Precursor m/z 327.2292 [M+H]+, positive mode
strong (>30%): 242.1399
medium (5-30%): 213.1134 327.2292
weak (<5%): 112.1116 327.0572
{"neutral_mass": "326.2219", "formula": "C18H26N6", "fragments": "242.1399 C13H16N5+, 213.1134 C12H13N4+", "smiles": "CCCCN1CN=C(Nc2nc(C)c3cc(CC)ccc3n2)NC1", "instrument": "Orbitrap ID-X", "collision_energy": "NCE 20%"}
